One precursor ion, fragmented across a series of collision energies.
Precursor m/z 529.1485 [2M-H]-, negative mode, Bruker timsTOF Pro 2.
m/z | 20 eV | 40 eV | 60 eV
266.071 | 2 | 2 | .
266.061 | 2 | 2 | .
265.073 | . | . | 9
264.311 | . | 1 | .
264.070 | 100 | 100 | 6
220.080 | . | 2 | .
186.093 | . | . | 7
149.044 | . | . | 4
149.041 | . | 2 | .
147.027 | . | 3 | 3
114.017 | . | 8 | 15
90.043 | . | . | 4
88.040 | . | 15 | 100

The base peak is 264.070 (C13H14NO3S-) when the collision energy is low and 88.040 (C3H6NO2-) when it is high.
Determine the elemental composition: C13H15NO3S. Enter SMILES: C1Cc2ccccc2C(C(=O)NC(C)C(=O)O)S1.
